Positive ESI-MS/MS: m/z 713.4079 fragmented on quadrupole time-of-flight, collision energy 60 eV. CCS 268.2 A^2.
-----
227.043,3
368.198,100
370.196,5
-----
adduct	[2M+Na]+
neutral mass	345.2086
formula	C16H31N3O3S
smiles	CCC1CCCCC1CNC(=O)NC1CCCN(S(C)(=O)=O)C1
